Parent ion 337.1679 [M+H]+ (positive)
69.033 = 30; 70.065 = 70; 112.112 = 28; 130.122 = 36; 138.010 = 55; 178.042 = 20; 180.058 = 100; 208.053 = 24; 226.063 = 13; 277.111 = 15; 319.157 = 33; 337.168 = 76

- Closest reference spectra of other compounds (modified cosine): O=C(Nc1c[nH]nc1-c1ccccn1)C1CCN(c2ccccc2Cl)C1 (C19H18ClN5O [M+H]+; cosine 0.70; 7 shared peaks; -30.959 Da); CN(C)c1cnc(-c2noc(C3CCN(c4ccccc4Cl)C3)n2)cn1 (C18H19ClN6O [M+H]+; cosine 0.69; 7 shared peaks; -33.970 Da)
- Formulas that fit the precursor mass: C18H25ClN2O2 (+0.5 ppm), C8H23ClF2N8O2 (+1.7 ppm), C16H21FN4O3 (+2.5 ppm), C13H26Cl2N6 (+3.0 ppm), C12H25F4N2O2P (+4.9 ppm); 22 CHNOPSFCl formulas within 5 ppm
- Give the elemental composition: C18H25ClN2O2
- Parent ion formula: C18H26ClN2O2+
- Inferred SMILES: C1C(C(=O)N2CCCC2CC(C)O)CCN1c1ccccc1Cl
- Name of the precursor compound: 1-{1-[1-(2-chlorophenyl)pyrrolidine-3-carbonyl]pyrrolidin-2-yl}propan-2-ol
- Instrument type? Orbitrap ID-X
- Collision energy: NCE 20/30/60 merged
